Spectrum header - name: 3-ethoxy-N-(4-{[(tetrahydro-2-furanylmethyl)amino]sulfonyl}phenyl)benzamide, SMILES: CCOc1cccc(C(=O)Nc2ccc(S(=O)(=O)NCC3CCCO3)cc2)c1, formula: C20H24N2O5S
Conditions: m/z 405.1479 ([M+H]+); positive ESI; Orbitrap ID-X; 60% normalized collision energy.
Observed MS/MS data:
over 30% | 149.0592 [C9H9O2+]
5 to 30% | 56.0491 [C3H6N+]	65.0381 [C5H5+]	67.0538 [C5H7+]	84.0803 [C5H10N+]	139.0749	212.0705 [C13H10NO2+]	240.1017 [C15H14NO2+]
